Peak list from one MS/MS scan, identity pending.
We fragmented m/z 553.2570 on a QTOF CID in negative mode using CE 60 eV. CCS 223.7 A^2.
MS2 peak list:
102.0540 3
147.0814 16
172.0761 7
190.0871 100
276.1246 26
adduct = [2M-H]-
formula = C15H19NO4
rdbe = 7
smiles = Cc1cc2c(cc1C)OC(C(=O)NCC(C)C(=O)O)C2
